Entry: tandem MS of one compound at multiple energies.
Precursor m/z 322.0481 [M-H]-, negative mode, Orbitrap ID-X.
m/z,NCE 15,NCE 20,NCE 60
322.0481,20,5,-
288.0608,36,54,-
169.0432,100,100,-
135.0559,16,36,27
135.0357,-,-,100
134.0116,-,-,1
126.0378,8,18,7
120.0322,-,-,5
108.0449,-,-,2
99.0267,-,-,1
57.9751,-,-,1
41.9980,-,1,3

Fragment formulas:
169.0432 C7H9N2OS-, 126.0378 C6H8NS-
Which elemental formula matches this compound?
C14H14FN3OS2
SMILES:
Cc1sc(NC(=S)Nc2ccc(F)cc2)c(C(N)=O)c1C
